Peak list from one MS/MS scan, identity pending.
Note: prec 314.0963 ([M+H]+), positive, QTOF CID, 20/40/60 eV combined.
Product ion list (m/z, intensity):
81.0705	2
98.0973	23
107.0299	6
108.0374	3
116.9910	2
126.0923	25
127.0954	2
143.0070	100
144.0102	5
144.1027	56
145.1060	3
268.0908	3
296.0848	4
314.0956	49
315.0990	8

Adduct [M+H]+ -> M = 314.0963 - 1.0073 = 313.0890 Da
Accurate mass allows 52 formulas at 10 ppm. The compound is C15H17ClFNO3 (+3.0 ppm, 7 rings plus double bonds).
Annotated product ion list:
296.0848 C15H16ClFNO2+, loss of water (H2O)
268.0908 C14H16ClFNO+, loss of formic acid (or H2O + CO) (CH2O2)
144.1027 C7H14NO2+, loss of C8H4ClFO
143.0070 C7H5ClF+, loss of C8H13NO3
126.0923 C7H12NO+, loss of C8H6ClFO2
107.0299 C7H4F+, loss of C8H14ClNO3
98.0973 C6H12N+, loss of C9H6ClFO3
Result: 1-[2-(2-chloro-6-fluorophenyl)acetyl]-6-methylpiperidine-3-carboxylic acid | C15H17ClFNO3 | CC1CCC(C(=O)O)CN1C(=O)Cc1c(F)cccc1Cl
